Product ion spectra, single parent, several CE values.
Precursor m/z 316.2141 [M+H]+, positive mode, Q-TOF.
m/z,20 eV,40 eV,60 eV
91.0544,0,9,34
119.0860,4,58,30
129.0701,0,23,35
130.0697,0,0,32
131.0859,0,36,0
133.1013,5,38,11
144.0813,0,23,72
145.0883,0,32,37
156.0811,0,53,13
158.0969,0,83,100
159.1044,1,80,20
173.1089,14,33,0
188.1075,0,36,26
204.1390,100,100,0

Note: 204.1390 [C13H18NO+] is the top peak at low CE, replaced by 158.0969 [C11H12N+] once the energy is high.
1. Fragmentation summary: 204.1390 C13H18NO+; 188.1075 C12H14NO+; 159.1044 C11H13N+; 158.0969 C11H12N+; 156.0811 C11H10N+; 145.0883 C10H11N+; 144.0813 C10H10N+; 133.1013 C10H13+
2. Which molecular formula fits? C17H25N5O
3. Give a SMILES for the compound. CCCn1nnnc1CN1CCOC(c2ccc(C)cc2C)C1
4. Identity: 2-(2,4-dimethylphenyl)-4-[(1-propyl-1H-1,2,3,4-tetrazol-5-yl)methyl]morpholine
